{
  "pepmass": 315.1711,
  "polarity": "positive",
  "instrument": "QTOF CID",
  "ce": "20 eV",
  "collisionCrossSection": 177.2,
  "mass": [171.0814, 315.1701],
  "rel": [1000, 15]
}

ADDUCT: [M+H]+
FORMULA: C18H22N2O3
SMILES: COc1ccc2cc(CN3CC(OC)CC3C(N)=O)ccc2c1
NAME: (2S,4S)-4-methoxy-1-[(6-methoxynaphthalen-2-yl)methyl]pyrrolidine-2-carboxamide
